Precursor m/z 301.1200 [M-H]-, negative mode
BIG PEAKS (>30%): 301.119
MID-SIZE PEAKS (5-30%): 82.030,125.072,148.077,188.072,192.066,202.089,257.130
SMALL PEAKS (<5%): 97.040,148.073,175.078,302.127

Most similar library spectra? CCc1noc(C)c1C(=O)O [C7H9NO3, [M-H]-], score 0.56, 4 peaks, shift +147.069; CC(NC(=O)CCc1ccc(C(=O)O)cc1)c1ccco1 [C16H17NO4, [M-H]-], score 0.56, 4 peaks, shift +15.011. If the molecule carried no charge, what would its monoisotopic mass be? 302.1267. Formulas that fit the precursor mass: C16H18N2O4 (+2.1 ppm), C10H19N6O3P (+5.5 ppm), C14H15FN6O (-6.2 ppm), C13H22N2O4S (-9.1 ppm); 41 CHNOPSFCl formulas within 10 ppm. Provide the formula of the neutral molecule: C16H18N2O4. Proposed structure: CCc1cc(CNC(=O)CCc2ccc(C(=O)O)cc2)on1. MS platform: Bruker timsTOF Pro 2. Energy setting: 20 eV. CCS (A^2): 175.1.
